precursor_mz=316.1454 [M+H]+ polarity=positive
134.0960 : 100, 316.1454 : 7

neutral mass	315.1383
candidate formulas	C17H18FN3O2 (-0.6 ppm), C9H22FN5O4S (+1.5 ppm), C18H22NO2P (-2.2 ppm), C14H19F2N3O3 (-4.2 ppm); 19 CHNOPSFCl formulas within 5 ppm
formula	C17H18FN3O2
fragments	134.0960 C9H12N+
rdbe	10
groups	amide; aniline nitrogen; benzene ring; aryl fluoride
smiles	CCN(CC(=O)Nc1ccc(F)c(C(N)=O)c1)c1ccccc1
name	5-{2-[ethyl(phenyl)amino]acetamido}-2-fluorobenzamide
instrument	Orbitrap ID-X
collision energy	20% (normalized)
